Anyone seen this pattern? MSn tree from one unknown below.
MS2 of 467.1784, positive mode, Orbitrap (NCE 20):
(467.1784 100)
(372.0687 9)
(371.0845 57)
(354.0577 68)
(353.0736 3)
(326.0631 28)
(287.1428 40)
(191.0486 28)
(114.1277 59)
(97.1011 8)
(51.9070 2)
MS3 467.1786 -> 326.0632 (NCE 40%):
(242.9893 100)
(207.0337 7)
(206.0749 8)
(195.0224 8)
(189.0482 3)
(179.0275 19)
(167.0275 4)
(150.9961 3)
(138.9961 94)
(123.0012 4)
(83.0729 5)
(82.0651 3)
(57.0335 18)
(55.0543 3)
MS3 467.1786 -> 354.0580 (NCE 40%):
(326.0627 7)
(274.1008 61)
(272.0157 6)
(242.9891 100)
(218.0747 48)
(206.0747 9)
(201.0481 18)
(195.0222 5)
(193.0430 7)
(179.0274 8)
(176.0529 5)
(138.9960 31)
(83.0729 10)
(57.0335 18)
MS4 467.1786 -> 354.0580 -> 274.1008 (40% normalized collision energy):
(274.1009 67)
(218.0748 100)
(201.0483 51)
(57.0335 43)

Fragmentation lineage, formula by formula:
C21H31N4O4S2+ -(C7H15N)-> C14H16N3O4S2+
{"adduct": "[M+H]+", "formula": "C21H30N4O4S2", "class": "Piperidinecarboxylic acids and derivatives", "name": "1-{[4-(5-ETHYL-1,2,4-OXADIAZOL-3-YL)THIOPHEN-2-YL]SULFONYL}-N-(4-METHYLCYCLOHEXYL)PIPERIDINE-3-CARBOXAMIDE", "smiles": "CCc1nc(-c2csc(S(=O)(=O)N3CCCC(C(=O)NC4CCC(C)CC4)C3)c2)no1"}
